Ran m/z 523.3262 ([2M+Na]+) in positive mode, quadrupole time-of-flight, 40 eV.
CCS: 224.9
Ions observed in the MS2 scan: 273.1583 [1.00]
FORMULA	C14H22N2O2
FRAGMENTS	273.1583 C14H22N2NaO2+
